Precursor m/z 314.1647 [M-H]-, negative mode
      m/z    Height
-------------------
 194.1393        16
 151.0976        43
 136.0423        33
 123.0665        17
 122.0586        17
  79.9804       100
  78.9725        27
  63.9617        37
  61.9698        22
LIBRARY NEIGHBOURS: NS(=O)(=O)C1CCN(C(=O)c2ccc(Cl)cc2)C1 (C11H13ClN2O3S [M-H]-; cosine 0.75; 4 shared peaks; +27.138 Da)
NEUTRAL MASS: 315.1729
FORMULA: C13H25N5O2S
FRAGMENTS: 194.1393 C9H16N5-; 151.0976 C7H11N4-; 123.0665 C5H7N4-; 122.0586 C5H6N4-; 79.9804 H2NO2S-; 78.9725 HNO2S-; 63.9617 O2S-; 61.9698 NOS-
RDBE: 4
SMILES: CCCCS(=O)(=O)NCCNc1cc(NCC)nc(C)n1
INSTRUMENT: Orbitrap ID-X
COLLISION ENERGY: 60% (normalized)
